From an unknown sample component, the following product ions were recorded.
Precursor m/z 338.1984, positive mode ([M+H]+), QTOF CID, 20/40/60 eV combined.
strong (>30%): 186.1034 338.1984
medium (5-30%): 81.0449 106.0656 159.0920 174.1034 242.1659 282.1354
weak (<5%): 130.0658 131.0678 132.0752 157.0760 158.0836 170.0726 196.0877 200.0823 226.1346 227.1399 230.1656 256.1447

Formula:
C19H23N5O
SMILES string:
Cc1c(C(C)(C)C)nn(-c2ccccc2)c1NC(=O)Cn1cccn1
Compound:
N-(3-tert-butyl-4-methyl-1-phenyl-1H-pyrazol-5-yl)-2-(1H-pyrazol-1-yl)acetamide
